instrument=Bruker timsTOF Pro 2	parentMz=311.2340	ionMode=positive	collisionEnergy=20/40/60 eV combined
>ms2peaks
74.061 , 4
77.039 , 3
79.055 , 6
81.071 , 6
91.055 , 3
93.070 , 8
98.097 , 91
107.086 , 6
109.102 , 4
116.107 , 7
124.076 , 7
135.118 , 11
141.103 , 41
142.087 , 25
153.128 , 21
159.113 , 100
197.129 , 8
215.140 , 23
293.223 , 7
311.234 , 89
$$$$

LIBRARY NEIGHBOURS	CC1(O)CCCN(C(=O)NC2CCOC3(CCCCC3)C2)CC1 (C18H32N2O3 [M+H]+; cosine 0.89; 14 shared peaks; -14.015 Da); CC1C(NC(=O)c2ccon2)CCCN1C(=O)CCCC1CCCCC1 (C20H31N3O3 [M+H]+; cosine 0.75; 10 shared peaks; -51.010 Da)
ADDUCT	[M+H]+
NEUTRAL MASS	310.2256
CANDIDATE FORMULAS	C17H30N2O3 (+3.5 ppm), C15H32F2N2S (+4.2 ppm), C12H31ClN6O (+6.2 ppm), C11H31N6O2P (+6.8 ppm); 12 CHNOPSFCl formulas within 10 ppm
FORMULA	C17H30N2O3
GROUPS	alcohol, urea, piperidine
SMILES	CC1(O)CCCN(C(=O)NC2CCOC3(CCCCC3)C2)C1
NAME	3-hydroxy-3-methyl-N-{1-oxaspiro[5.5]undecan-4-yl}piperidine-1-carboxamide
